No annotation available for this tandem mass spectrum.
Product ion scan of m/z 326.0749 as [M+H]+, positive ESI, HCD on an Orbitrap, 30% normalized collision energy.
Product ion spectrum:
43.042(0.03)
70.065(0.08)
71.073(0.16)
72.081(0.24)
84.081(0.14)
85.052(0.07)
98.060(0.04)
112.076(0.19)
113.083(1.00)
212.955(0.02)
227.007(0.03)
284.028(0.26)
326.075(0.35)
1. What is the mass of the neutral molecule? 325.0677
2. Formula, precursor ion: C15H21BrNO2+
3. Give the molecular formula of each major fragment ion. 284.028 C12H15BrNO2+; 113.083 C6H11NO+; 72.081 C4H10N+
4. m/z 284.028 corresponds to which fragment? C12H15BrNO2+
5. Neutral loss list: C3H6 (propene) to 284.028
6. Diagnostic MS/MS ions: 70.065 = pyrrolinium (proline/pyrrolidine immonium)
7. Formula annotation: C15H20BrNO2
8. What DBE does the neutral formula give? 6
9. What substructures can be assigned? amide, benzene ring, pyrrolidine, aryl bromide
10. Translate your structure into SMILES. c1(OCC(=O)N2CCCC2)ccc(C(C)C)cc1Br
11. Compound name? 2-[2-bromo-4-(propan-2-yl)phenoxy]-1-(pyrrolidin-1-yl)ethanone
